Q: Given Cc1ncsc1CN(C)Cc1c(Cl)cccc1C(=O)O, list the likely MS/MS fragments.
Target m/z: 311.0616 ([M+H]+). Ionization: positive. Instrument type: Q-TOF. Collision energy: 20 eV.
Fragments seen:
#,Ion m/z,RA (%)
1,112.0219,100
2,130.0327,5
3,180.0215,3
4,182.0369,5
5,198.0321,7
6,200.0476,48
7,311.0619,32
